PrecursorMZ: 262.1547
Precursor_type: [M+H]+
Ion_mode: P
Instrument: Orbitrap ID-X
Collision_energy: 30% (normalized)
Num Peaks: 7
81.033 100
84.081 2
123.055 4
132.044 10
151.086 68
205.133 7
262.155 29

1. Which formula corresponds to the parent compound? C14H19N3O2
2. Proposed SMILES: c1(C)c(C(=O)N(C)Cc2ccoc2)c(C)nn1CC
